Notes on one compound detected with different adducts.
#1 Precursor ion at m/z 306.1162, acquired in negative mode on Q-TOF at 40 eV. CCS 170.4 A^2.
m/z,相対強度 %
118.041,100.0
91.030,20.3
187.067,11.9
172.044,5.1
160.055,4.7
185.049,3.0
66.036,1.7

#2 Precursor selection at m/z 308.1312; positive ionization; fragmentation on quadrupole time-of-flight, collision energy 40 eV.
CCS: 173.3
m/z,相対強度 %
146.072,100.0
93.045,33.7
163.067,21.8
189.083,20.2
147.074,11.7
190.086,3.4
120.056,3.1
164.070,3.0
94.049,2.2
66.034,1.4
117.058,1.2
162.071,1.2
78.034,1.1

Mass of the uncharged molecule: 307.1235 from 306.1162 as [M-H]-; 307.1239 from 308.1312 as [M+H]+.
formula: C17H14FN5
fragments: from the [M+H]+ precursor, 189.083 C11H10FN2+; 163.067 C9H8FN2+; 146.072 C8H8N3+; 120.056 C6H6N3+
smiles: CC(Nc1ccnc2cc(F)ccc12)c1nnc2ccccn12
